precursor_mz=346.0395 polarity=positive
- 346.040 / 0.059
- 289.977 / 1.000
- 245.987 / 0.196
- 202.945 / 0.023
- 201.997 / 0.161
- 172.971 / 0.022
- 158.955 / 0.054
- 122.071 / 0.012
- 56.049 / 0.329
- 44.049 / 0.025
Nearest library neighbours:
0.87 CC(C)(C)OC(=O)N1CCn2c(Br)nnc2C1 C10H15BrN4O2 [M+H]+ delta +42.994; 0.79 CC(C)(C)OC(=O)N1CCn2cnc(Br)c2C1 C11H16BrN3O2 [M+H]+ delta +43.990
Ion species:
[M+H]+
Formula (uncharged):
C12H16BrN3O4
The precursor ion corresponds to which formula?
C12H17BrN3O4+
Give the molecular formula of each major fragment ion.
289.977 C8H9BrN3O4+, 245.987 C7H9BrN3O2+, 201.997 C6H9BrN3+, 158.955 C4H4BrN2+, 56.049 C3H6N+
Detected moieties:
carboxylic acid, carbamate, imidazole, aryl bromide
Translate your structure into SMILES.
CC(C)(C)OC(=O)N1CCn2c(nc(Br)c2C(=O)O)C1
Which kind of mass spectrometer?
Orbitrap ID-X
Energy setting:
stepped or merged NCE 15/20/60
